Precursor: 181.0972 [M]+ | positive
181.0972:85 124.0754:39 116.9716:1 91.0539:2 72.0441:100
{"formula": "C9H13N2O2+", "class": "Organoheterocyclic compounds > Pyridines and derivatives > Methylpyridines", "groups": "carbamate; pyridine", "smiles": "CN(C)C(=O)Oc1ccc[n+](C)c1", "name": "pyridostigmine", "instrument": "Orbitrap ID-X", "collision_energy": "NCE 20"}
